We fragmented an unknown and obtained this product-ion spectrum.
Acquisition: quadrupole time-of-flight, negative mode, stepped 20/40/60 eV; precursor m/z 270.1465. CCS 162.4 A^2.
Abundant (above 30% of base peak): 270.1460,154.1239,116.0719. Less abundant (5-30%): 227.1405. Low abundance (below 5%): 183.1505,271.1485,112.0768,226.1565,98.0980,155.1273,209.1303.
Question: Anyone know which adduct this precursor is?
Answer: [M-H]-
Question: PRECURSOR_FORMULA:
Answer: C12H20N3O4-
Question: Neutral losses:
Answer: CHNO (isocyanic acid) to 227.1405
Question: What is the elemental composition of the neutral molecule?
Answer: C12H21N3O4
Question: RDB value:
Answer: 4
Question: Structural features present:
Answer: carboxylic acid, amide, urea, piperidine
Question: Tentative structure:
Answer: CC(C)N(CC(=O)O)C(=O)C1CCCN(C(N)=O)C1
